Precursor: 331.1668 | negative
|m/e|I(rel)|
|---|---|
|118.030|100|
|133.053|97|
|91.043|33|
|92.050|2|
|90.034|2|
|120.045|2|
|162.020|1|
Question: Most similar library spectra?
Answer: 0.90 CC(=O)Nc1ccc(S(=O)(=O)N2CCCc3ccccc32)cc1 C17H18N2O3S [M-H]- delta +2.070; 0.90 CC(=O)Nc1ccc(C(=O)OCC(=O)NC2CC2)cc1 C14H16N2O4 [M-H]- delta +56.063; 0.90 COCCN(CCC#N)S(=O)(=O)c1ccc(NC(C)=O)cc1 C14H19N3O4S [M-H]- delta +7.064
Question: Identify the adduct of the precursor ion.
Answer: [M-H]-
Question: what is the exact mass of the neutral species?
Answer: 332.1736
Question: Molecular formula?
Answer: C18H24N2O4
Question: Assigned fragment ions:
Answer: 133.053 C8H7NO-, 118.030 C7H4NO-, 91.043 C6H5N-
Question: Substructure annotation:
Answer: ester, amide, benzene ring, piperidine
Question: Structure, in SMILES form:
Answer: C1CCCN(C(=O)COC(=O)c2ccc(NC(C)=O)cc2)C1CC
Question: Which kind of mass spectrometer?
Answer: Bruker timsTOF Pro 2
Question: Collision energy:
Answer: 60 eV
Question: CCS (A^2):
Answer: 187.8
